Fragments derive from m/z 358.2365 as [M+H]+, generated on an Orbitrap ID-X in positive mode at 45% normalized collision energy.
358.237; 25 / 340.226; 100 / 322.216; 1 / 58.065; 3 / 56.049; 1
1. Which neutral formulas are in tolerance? C20H33F2NS (-2.7 ppm), C22H31NO3 (-3.3 ppm), C14H32FN3O6 (+4.8 ppm); 12 CHNOPSFCl formulas within 5 ppm
2. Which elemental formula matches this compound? C22H31NO3
3. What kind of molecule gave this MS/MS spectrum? Lipids and lipid-like molecules > Prenol lipids
4. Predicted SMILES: C=C1C2CC3(C1O)C1CC4C5(C)CCC(O)C4(C1N(CC)C5)C3CC2=O
5. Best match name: Songorine
